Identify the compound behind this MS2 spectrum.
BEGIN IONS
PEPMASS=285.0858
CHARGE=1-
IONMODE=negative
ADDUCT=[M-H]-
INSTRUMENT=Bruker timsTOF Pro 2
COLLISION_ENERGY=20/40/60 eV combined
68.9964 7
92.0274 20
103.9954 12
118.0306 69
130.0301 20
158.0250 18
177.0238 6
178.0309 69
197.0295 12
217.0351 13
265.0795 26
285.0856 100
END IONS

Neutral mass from [M-H]-: 285.0858 + 1.0073 = 286.0931 Da.
Accurate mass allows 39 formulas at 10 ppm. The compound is C13H13F3N2O2 (+0.6 ppm, 7 rings plus double bonds).
Main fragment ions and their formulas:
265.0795 C13H11F2N2O2-, loss of hydrogen fluoride (FH)
217.0351 C9H6F3NO2-, loss of C4H6N
197.0295 C9H5F2NO2-, loss of C4H7FN
178.0309 C9H5FNO2-, loss of C4H7F2N
177.0238 C9H4FNO2-, loss of C4H8F2N
130.0301 C8H4NO-, loss of C5H8F3NO
103.9954 C3F2NO-, loss of C10H12FNO
68.9964 CF3-, loss of C12H12N2O2
Spectrum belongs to 4-(3-cyanopropoxy)-N-(2,2,2-trifluoroethyl)benzamide (C13H13F3N2O2); structure given as N#CCCCOc1ccc(C(=O)NCC(F)(F)F)cc1.
